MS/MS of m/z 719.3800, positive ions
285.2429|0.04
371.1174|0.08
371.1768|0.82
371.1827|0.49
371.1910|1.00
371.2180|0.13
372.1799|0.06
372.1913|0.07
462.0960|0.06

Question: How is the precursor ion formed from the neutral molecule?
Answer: [2M+Na]+
Question: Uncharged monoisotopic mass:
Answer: 348.1950
Question: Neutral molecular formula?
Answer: C21H24N4O
Question: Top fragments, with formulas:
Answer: 371.1827 C21H24N4NaO+
Question: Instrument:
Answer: Bruker timsTOF Pro 2
Question: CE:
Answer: 40 eV
Question: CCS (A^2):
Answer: 258.3
